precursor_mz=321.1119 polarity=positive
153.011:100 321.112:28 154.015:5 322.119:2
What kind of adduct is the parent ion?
[M+H]+
Predicted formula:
C15H17ClN4O2
What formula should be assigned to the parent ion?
C15H18ClN4O2+
Which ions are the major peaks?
153.011 C8H6ClO+
Name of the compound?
4-[1-(2-chloro-4-methylbenzoyl)piperidin-4-yl]-4,5-dihydro-1H-1,2,4-triazol-5-one
Elucidated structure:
Cc1ccc(C(=O)N2CCC(n3cn[nH]c3=O)CC2)c(Cl)c1
Which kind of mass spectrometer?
Bruker timsTOF Pro 2
Energy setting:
20 eV
Collision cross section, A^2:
171.2
